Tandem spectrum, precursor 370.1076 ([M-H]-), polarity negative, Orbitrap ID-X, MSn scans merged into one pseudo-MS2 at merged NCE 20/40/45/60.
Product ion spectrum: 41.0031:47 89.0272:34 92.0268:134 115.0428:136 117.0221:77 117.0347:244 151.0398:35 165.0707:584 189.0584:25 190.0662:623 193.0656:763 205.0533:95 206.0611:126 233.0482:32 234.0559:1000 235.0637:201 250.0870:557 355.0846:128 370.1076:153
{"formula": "C23H17NO4", "smiles": "c1(NC(=O)c2cccc(OC)c2)oc2ccccc2c(=O)c1-c1ccccc1", "name": "3-methoxy-N-(4-oxo-3-phenyl-4H-chromen-2-yl)benzamide"}
